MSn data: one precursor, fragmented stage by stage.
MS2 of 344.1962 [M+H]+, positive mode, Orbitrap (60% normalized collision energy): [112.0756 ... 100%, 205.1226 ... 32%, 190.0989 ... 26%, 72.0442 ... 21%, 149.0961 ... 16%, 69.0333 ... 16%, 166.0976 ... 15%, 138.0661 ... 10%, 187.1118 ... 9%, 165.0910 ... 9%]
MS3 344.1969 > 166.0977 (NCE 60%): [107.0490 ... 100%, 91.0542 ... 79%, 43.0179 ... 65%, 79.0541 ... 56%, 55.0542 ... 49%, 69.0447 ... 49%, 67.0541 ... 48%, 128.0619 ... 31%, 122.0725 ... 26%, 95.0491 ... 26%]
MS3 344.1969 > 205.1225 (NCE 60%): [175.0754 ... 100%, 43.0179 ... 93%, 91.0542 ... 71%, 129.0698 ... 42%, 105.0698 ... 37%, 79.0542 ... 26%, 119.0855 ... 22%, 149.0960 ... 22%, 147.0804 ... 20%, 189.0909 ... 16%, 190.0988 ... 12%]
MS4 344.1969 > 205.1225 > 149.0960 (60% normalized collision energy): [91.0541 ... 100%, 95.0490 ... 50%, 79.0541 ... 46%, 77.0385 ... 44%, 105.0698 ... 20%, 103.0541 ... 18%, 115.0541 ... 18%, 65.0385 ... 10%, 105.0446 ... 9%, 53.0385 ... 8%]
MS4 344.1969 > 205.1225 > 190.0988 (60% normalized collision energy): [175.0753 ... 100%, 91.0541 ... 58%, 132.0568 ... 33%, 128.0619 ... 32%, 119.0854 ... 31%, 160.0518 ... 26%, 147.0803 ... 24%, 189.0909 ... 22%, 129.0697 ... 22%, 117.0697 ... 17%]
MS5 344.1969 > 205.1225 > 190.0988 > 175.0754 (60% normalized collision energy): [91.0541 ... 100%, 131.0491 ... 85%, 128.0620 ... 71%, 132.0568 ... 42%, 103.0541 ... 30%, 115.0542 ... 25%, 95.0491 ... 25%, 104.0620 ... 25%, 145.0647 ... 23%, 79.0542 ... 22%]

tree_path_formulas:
C19H26N3O3+ -(C11H14O2)-> C8H12N3O+
C19H26N3O3+ -(C6H9N3O)-> C13H17O2+ -(C3H4O)-> C10H13O+
C19H26N3O3+ -(C6H9N3O)-> C13H17O2+ -(CH3)-> C12H14O2+ -(CH3)-> C11H11O2+
Neutral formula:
C19H25N3O3
What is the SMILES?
c1cnn(CCNC(=O)C2(C)CCc3c(C)c(O)c(C)c(C)c3O2)c1
